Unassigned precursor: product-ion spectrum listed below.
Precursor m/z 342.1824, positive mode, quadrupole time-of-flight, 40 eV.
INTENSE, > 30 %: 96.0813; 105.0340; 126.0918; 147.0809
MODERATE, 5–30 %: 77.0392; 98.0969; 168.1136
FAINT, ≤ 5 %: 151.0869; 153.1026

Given [M+H]+, one obtains M = 342.1824 - 1.0073 = 341.1751 Da.
How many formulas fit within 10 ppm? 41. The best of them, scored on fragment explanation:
C16H24FN3O4 +0.1 ppm, 100%
C19H23N3O3 +3.5 ppm, 100%
C17H20FN7 -3.8 ppm, 100%
Product-ion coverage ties C19H23N3O3 with C17H20FN7; formula assigned as C19H23N3O3 (+3.5 ppm, RDBE 10).
Assigned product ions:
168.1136 C8H14N3O+, loss of C11H10O2
147.0809 C10H11O+, loss of C9H13N3O2
126.0918 C7H12NO+, loss of C12H12N2O2
105.0340 C7H5O+, loss of C12H19N3O2
96.0813 C6H10N+, loss of C13H14N2O3
Result: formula C19H23N3O3, SMILES c1ccc(C2(c3nc(C4CN5CCCC5CO4)no3)CCCO2)cc1
